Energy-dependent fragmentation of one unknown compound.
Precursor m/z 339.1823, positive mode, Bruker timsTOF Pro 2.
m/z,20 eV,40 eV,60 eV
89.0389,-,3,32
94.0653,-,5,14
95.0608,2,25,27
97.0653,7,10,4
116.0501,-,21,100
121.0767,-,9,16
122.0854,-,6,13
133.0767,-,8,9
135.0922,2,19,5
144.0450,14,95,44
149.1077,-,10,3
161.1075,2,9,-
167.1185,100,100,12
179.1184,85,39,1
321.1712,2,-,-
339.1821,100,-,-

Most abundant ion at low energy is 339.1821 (C19H23N4O2+); at high energy it is 116.0501 (C8H6N+).
Precursor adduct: [M+H]+. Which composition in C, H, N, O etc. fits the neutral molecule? C19H22N4O2. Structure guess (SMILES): Cc1cc(C#N)ccc1C(=O)NCC1CCCOC1c1ccnn1C.
